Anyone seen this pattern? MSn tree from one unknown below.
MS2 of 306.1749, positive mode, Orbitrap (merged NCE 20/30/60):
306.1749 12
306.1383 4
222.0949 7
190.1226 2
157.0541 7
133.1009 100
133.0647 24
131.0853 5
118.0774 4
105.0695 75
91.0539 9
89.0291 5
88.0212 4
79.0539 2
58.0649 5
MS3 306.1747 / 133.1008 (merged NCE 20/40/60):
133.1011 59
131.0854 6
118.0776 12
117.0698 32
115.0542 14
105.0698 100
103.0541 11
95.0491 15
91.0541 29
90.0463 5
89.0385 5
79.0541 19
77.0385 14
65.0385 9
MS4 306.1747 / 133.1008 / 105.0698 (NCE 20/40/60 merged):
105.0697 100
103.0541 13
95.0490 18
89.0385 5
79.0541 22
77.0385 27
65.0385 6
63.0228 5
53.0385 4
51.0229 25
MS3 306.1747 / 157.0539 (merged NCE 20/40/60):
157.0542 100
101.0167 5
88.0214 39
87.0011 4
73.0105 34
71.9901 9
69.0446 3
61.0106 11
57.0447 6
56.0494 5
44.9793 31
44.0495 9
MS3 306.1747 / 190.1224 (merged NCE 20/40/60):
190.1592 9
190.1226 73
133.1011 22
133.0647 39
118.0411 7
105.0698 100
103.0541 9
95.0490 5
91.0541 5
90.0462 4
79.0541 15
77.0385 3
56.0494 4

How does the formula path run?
C15H24N5S+, minus C5H11N5S gives C10H13+, minus C2H4 gives C8H9+
C15H24N5S+, minus C10H15N gives C5H9N4S+
{"adduct": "[M+H]+", "formula": "C15H23N5S", "smiles": "n1nnn(C)c1SCCCNCc1ccc(C(C)C)cc1"}
